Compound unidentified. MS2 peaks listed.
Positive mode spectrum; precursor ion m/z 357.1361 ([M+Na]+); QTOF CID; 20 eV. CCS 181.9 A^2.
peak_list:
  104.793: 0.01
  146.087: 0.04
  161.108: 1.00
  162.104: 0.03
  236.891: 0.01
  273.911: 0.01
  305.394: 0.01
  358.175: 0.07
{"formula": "C16H22N4O2S", "smiles": "CCN1CCN(S(=O)(=O)c2c(C)nn(C)c2C)c2ccccc21"}
